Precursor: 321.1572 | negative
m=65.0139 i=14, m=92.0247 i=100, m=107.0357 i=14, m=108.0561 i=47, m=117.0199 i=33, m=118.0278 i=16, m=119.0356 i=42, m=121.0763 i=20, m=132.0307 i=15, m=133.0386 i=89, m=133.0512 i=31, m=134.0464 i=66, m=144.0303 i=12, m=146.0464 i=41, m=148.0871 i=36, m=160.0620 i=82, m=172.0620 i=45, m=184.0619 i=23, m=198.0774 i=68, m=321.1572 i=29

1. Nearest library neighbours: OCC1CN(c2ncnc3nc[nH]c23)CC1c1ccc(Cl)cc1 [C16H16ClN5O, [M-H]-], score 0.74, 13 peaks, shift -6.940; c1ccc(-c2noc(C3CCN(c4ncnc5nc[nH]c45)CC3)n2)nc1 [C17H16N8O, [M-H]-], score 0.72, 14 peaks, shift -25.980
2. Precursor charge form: [M-H]-
3. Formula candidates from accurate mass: C15H22N4O4 (+1.2 ppm), C16H18N8 (-3.0 ppm), C9H23N8O3P (+4.4 ppm), C17H29Cl2F (+4.5 ppm); 13 CHNOPSFCl formulas within 5 ppm
4. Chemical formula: C16H18N8
5. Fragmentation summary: 198.0774 C10H8N5-, 160.0620 C7H6N5-, 134.0464 C5H4N5-, 133.0386 C5H3N5-, 92.0247 C4H2N3-
6. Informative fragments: 134.0464 = deprotonated adenine
7. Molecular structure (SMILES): Cc1cc(N2CC3CN(c4ncnc5nc[nH]c45)CC3C2)ncn1
8. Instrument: Orbitrap ID-X
9. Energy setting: NCE 75
